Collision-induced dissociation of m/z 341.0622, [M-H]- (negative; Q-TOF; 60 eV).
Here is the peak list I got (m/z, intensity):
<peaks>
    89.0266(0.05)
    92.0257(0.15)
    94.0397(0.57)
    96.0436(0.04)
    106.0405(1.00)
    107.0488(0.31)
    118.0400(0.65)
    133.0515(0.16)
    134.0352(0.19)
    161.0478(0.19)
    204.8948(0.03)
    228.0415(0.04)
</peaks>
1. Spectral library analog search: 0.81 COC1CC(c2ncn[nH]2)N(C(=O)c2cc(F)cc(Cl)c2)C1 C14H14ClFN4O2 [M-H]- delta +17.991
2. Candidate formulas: C14H13ClF2N4O2 (-0.1 ppm), C10H14F3N4O4P (-2.9 ppm), C7H18ClF3N6S2 (+5.8 ppm), C9H18N4O6S2 (+7.9 ppm), C18H15FN2S2 (+10.0 ppm); 114 CHNOPSFCl formulas within 10 ppm
3. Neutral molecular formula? C14H13ClF2N4O2
4. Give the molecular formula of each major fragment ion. 228.0415 C11H9ClF2N-; 134.0352 C6H4N3O-; 133.0515 C6H5N4-; 118.0400 C6H4N3-; 106.0405 C5H4N3-; 96.0436 C5H6NO-; 94.0397 C4H4N3-; 92.0257 C4H2N3-
5. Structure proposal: COC1CC(c2ncn[nH]2)N(C(=O)c2cc(F)c(F)cc2Cl)C1
6. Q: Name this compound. 5-[(2S,4R)-1-(2-chloro-4,5-difluorobenzoyl)-4-methoxypyrrolidin-2-yl]-1H-1,2,4-triazole
